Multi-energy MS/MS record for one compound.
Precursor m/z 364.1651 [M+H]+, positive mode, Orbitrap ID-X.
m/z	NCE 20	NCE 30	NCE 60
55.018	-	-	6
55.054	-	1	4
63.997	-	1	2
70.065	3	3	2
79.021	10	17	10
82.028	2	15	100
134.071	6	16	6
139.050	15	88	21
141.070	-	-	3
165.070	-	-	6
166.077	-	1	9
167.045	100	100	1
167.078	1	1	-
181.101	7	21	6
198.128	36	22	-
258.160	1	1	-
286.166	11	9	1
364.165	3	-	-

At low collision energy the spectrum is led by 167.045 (C7H7N2O3+); at high energy, 82.028 (C4H4NO+) takes over.
Fragments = 198.128 C14H16N+, 181.101 C14H13+, 167.045 C7H7N2O3+, 139.050 C6H7N2O2+, 82.028 C4H4NO+
Formula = C21H21N3O3
Smiles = C(C(=O)N1CCCC1c1cccc2ccccc12)n1ccc(=O)n(C)c1=O
